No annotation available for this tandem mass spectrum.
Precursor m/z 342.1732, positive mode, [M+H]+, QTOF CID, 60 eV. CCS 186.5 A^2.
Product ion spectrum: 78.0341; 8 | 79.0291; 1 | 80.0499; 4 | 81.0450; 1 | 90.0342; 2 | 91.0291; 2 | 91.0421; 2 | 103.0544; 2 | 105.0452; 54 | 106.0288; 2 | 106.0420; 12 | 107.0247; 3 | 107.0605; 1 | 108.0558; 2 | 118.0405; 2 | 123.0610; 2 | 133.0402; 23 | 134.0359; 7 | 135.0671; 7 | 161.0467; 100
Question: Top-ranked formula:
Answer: C18H20FN5O
Question: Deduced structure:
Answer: CC(C)n1ncc2cc(NC(=O)NCCc3ccccc3F)cnc21
